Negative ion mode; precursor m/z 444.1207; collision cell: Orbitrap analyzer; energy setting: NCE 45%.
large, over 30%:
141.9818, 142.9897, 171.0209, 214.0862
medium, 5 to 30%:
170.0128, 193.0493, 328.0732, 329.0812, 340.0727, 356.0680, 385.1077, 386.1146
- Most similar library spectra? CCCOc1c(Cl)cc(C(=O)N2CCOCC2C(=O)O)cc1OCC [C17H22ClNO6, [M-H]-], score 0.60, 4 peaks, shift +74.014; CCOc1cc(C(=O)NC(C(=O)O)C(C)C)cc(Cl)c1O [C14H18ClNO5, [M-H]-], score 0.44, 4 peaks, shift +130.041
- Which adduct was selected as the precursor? [M-H]-
- Which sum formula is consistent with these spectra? C23H24ClNO6
- Tentative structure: OC(=O)COc1c(Cl)cc(C2C3=C(CCCC3=O)NC3=C2C(=O)CCC3)cc1OCC
